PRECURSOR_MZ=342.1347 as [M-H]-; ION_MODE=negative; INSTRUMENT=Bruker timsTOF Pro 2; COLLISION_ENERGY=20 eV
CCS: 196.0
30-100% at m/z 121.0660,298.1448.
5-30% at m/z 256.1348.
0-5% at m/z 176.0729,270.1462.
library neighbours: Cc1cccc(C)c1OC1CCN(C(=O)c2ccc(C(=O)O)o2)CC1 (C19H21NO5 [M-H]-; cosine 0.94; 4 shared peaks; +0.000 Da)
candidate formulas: C19H21NO5 (0.0 ppm), C12H27ClN3O4P (-2.3 ppm), C16H22FNO6 (-3.3 ppm), C9H19F6N5O2 (-6.8 ppm), C23H21NS (+7.3 ppm); 54 CHNOPSFCl formulas within 10 ppm
formula: C19H21NO5
fragments: 298.1448 C18H20NO3-, 256.1348 C16H18NO2-, 121.0660 C8H9O-
neutral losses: CO2 (carbon dioxide) to 298.1448
smiles: Cc1ccc(C)c(OC2CCN(C(=O)c3ccc(C(=O)O)o3)CC2)c1
